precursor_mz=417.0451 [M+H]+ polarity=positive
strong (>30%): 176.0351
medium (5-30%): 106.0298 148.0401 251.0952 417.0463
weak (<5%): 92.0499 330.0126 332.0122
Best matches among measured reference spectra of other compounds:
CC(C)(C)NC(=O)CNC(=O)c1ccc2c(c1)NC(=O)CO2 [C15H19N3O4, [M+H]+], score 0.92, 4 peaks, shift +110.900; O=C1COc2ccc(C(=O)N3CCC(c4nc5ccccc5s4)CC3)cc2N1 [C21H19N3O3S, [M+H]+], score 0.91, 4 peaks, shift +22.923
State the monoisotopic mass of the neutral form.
416.0372
Top-ranked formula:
C19H17BrN2O4
Molecular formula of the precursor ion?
C19H18BrN2O4+
SMILES:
O=C1COc2ccc(C(=O)N3CCOC(c4ccc(Br)cc4)C3)cc2N1
Instrument:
Bruker timsTOF Pro 2
Which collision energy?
20/40/60 eV combined
CCS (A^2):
191.8
